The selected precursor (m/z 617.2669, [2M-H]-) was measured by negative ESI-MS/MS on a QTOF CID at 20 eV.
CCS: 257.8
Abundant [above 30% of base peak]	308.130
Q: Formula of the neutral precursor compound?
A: C19H19NO3
Q: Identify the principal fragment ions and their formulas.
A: 308.130 C19H18NO3-
